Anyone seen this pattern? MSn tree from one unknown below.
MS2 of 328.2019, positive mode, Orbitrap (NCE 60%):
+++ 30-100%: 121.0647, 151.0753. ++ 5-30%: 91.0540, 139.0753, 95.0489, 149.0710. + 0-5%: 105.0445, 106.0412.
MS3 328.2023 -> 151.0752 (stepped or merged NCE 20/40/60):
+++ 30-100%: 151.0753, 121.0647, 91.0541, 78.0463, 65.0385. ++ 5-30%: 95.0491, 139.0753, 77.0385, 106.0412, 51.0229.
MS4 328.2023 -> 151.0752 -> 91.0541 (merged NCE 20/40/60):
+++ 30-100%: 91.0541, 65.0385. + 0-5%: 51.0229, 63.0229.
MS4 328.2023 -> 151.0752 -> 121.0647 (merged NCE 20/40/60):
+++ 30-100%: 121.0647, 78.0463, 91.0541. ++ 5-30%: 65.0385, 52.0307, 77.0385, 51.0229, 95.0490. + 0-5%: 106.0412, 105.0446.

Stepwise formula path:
C19H26N3O2+ -(C10H15N3)-> C9H11O2+ -(C2H4O2)-> C7H7+
C19H26N3O2+ -(C10H15N3)-> C9H11O2+ -(CH2O)-> C8H9O+
Adduct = [M+H]+
Formula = C19H25N3O2
Smiles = COc1ccc(CN2CCN(Cc3ccncc3)CC2)c(OC)c1
